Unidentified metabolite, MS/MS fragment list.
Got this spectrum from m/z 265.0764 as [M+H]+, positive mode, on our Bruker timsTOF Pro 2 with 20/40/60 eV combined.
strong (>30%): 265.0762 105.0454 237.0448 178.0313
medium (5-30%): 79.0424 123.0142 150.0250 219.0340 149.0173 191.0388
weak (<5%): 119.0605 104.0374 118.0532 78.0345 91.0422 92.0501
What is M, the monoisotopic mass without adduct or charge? 264.0681
Proposed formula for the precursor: C11H13N4O2S+
Give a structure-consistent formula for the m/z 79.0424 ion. C5H5N+
State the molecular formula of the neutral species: C11H12N4O2S
Annotated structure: CCOC(=O)CSc1n[nH]c(-c2cccnc2)n1
